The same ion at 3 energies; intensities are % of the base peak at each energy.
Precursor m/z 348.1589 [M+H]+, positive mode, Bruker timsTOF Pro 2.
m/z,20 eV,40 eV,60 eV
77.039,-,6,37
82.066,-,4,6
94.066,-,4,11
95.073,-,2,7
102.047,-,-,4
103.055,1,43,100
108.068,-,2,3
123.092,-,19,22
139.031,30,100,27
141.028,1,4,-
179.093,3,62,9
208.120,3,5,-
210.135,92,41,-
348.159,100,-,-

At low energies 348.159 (C17H23ClN5O+) dominates the spectrum; 103.055 (C8H7+) does so at high energies.
Formula:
C17H22ClN5O
2D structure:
CNC(=O)c1nc(C2CCN(C(C)c3ccccc3Cl)CC2)n[nH]1
